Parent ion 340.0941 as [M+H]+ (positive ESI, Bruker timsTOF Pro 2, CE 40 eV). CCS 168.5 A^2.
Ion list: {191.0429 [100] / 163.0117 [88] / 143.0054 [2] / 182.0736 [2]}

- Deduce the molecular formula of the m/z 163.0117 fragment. C5H2F3N2O+
- Assign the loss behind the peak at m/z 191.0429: C5H11NO2S
- Empirical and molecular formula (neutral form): C12H16F3N3O3S
- What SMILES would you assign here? CCn1cc(C(=O)N(C)C2CCS(=O)(=O)C2)c(C(F)(F)F)n1
- Exam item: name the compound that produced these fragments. N-(1,1-dioxo-1lambda6-thiolan-3-yl)-1-ethyl-N-methyl-3-(trifluoromethyl)-1H-pyrazole-4-carboxamide
